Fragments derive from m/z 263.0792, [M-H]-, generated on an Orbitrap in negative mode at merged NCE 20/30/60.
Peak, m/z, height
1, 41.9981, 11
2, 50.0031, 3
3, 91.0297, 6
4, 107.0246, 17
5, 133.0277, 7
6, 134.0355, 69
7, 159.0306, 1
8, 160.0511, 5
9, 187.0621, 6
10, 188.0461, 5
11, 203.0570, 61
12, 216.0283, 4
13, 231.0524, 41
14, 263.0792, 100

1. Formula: C11H12N4O4
2. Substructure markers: 41.9981 = cyanate
3. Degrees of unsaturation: 8
4. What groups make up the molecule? ester; amide; methoxy; pyridine; imidazole
5. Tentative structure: c1(C(=O)NC(C)C(=O)OC)ccc2[nH]c(=O)[nH]c2n1
